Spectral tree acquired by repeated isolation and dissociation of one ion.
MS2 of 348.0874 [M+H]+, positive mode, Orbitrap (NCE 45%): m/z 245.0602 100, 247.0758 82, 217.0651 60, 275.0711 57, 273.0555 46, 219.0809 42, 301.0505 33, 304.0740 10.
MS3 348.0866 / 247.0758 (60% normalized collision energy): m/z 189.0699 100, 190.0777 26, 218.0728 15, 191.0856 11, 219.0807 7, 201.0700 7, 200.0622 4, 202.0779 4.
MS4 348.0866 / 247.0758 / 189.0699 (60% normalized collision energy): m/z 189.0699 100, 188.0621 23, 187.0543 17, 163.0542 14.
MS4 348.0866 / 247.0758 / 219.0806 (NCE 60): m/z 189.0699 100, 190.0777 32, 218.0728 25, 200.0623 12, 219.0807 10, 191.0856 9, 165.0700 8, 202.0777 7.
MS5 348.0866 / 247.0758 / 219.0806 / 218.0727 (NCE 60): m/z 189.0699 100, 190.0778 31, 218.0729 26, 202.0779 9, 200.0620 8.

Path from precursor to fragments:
C20H14NO5+, minus C3H3NO3 gives C17H11O2+, minus C2H2O2 gives C15H9+
C20H14NO5+, minus C3H3NO3 gives C17H11O2+, minus CO gives C16H11O+, minus H gives C16H10O+
1. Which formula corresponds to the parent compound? C20H13NO5
2. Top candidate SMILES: O=C1NCc2c1cc1ccc3c(c1c2-c1ccc2c(c1)OCO2)OCO3
3. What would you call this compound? Helioxanthin derivative 5-4-2
